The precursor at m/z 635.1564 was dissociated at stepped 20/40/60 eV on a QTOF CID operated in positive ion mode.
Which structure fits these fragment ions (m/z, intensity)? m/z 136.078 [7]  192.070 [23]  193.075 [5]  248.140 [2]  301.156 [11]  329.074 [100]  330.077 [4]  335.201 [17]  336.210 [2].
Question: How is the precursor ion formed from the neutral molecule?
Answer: [2M+Na]+
Question: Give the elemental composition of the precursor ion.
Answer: C30H30F2N4NaO4S2+
Question: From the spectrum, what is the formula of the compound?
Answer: C15H15FN2O2S
Question: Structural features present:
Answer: amide; benzene ring; thiazole; aryl fluoride
Question: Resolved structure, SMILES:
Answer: Cc1nc(CC(=O)NC2(c3ccccc3F)COC2)cs1
